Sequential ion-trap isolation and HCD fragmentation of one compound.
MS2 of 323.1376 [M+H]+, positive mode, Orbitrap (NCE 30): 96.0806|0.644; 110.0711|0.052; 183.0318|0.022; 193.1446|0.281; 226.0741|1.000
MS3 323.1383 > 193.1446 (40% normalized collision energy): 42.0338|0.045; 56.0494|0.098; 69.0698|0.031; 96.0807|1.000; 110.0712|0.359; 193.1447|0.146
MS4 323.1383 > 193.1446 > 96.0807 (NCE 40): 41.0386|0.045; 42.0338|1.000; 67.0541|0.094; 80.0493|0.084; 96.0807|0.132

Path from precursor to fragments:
C14H20ClN6O+ -(C4H3ClN2O)-> C10H17N4+ -(C4H7N3)-> C6H10N+
FORMULA	C14H19ClN6O
SMILES	Cc1nnc(CN2CCC(Oc3ncc(Cl)cn3)CC2)n1C
